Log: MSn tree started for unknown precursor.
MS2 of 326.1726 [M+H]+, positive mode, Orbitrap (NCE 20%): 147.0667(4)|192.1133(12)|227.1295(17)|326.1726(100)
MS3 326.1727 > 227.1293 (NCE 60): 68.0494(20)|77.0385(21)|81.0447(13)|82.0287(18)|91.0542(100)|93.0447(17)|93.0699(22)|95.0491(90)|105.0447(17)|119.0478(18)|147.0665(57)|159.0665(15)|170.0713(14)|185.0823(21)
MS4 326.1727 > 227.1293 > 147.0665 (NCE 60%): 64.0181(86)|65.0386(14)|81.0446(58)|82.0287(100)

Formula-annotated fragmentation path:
C16H20N7O+ -(C3H5N3O)-> C13H15N4+ -(C6H8)-> C7H7N4+
1. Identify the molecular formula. C16H19N7O
2. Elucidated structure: Cn1c(C2C(C3CC3)CCN2c2ncnn3cccc23)n[nH]c1=O
